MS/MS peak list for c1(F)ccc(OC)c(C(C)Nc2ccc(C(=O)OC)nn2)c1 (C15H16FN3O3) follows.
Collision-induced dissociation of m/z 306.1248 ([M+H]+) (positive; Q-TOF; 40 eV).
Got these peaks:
- major [>30%]: 103.0548, 138.0482, 153.0716 [C9H10FO+]
- moderate [5-30%]: 77.0389 [C6H5+], 94.0402 [C4H4N3+], 122.0355, 123.0613 [C8H8F+], 133.0654, 154.0616 [C6H8N3O2+]
- minor [<5%]: 97.0452 [C6H6F+], 109.0455 [C7H6F+], 121.0450 [C8H6F+], 125.0399 [C7H6FO+]
